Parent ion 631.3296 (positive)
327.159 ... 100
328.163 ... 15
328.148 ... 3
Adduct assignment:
[2M+Na]+
Which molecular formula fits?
C16H21FN4O
Deduce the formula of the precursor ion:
C32H42F2N8NaO2+
Sum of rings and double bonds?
8
Instrument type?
Bruker timsTOF Pro 2
CE:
20 eV
Collision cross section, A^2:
245.2
